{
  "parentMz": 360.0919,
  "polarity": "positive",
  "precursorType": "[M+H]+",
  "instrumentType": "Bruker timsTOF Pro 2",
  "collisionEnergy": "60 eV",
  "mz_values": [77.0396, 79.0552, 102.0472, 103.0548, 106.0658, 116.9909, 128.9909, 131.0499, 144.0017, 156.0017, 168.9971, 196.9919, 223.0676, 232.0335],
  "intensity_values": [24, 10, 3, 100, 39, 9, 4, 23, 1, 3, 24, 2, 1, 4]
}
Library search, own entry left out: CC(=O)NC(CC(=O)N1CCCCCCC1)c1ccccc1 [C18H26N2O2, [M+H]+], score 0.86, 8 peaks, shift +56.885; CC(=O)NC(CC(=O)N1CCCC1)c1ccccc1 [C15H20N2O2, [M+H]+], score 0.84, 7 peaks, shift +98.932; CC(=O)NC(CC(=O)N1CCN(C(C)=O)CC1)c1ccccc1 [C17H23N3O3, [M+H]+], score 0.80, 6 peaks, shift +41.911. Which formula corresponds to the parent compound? C18H15ClFN3O2. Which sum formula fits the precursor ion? C18H16ClFN3O2+. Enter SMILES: CC(=O)NC(Cc1nc(-c2ccc(F)cc2Cl)no1)c1ccccc1.
